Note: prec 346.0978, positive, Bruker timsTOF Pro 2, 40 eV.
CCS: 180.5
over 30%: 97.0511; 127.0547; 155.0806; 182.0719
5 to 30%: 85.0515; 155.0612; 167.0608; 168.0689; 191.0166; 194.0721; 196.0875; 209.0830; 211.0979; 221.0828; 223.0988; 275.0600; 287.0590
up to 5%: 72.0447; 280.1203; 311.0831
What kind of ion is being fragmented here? [M+H]+
State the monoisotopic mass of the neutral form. 345.0896
Q: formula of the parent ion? C15H16N5O3S+
Peak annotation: 191.0166 C10H7O2S+; 127.0547 C10H7+; 97.0511 C3H5N4+
What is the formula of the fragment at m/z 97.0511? C3H5N4+
m/z 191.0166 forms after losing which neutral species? C5H9N5O
Empirical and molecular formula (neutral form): C15H15N5O3S
Rings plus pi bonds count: 11
Which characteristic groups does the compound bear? amide; aniline nitrogen; sulfonamide; benzene ring
Tentative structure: CNC(=O)Cn1cnc(NS(=O)(=O)c2cccc3ccccc23)n1
